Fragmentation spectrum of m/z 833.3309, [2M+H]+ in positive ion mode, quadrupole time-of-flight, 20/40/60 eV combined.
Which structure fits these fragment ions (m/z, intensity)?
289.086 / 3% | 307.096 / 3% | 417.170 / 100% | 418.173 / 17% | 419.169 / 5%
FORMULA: C21H25ClN4O3
NAME: 11-[1-(2-chlorophenyl)-5-cyclopropyl-1H-1,2,4-triazole-3-carbonyl]-3,8-dioxa-11-azaspiro[5.6]dodecane
SMILES: O=C(c1nc(C2CC2)n(-c2ccccc2Cl)n1)N1CCOCC2(CCOCC2)C1
